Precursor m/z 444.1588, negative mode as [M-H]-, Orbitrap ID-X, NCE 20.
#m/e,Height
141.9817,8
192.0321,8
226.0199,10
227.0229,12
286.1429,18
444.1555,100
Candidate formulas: C24H28ClNO5 (+1.1 ppm), C18H20F5N7O (+2.5 ppm), C20H26F3N3O3S (+3.1 ppm), C19H28ClF4NO4 (+4.0 ppm); 97 CHNOPSFCl formulas within 5 ppm
Based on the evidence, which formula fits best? C24H28ClNO5
Annotate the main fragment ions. 226.0199 C14H7ClO-
Identified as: cyclohexyl 4-(3-chloro-4-hydroxy-5-methoxyphenyl)-2-methyl-5-oxo-1,4,5,6,7,8-hexahydroquinoline-3-carboxylate
SMILES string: C12=C(CCCC1=O)NC(C)=C(C(=O)OC1CCCCC1)C2c1cc(Cl)c(O)c(OC)c1
